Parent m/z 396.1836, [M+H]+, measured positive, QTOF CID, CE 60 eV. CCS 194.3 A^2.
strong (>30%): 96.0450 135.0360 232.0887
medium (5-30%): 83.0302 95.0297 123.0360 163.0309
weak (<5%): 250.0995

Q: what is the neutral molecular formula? C21H22FN5O2. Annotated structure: CCCc1nc(C(=O)N2CCC(Oc3cccnc3)C2)nn1-c1ccccc1F.
